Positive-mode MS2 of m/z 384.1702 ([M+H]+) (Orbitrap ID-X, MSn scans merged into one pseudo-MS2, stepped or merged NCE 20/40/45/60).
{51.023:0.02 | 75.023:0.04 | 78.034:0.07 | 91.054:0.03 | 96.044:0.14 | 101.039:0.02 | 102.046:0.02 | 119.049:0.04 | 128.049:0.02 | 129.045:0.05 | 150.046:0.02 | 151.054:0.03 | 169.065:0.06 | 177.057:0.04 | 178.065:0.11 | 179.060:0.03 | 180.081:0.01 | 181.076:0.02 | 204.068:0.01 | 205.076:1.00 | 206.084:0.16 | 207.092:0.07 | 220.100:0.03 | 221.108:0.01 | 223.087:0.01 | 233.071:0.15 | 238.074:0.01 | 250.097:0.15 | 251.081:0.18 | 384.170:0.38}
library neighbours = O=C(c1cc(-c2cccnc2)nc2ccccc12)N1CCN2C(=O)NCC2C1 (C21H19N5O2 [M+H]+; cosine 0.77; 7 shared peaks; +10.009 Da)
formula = C24H21N3O2
smiles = c1ccc(CC(CO)NC(=O)c2cc(-c3ccccn3)nc3ccccc23)cc1
